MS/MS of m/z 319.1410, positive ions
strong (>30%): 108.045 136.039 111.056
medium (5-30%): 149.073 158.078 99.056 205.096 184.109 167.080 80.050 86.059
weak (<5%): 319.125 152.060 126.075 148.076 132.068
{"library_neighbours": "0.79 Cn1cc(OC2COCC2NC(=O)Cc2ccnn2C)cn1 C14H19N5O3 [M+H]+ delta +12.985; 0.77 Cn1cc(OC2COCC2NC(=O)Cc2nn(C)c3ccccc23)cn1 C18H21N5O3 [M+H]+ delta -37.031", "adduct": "[M+H]+", "candidate_formulas": "C15H18N4O4 (+2.9 ppm), C13H26ClF2O2P (+3.2 ppm), C15H26O3S2 (+4.4 ppm), C12H22N4O4S (-7.7 ppm); 44 CHNOPSFCl formulas within 10 ppm", "formula": "C15H18N4O4", "precursor_ion": "C15H19N4O4+", "fragments": "184.109 C8H14N3O2+; 149.073 C8H9N2O+; 111.056 C5H7N2O+; 108.045 C6H6NO+; 99.056 C4H7N2O+; 80.050 C5H6N+", "groups": "amide; pyridine; pyrazole", "smiles": "Cc1cnc(C(=O)NC2COCC2Oc2cnn(C)c2)c(O)c1", "instrument": "Bruker timsTOF Pro 2", "collision_energy": "40 eV"}
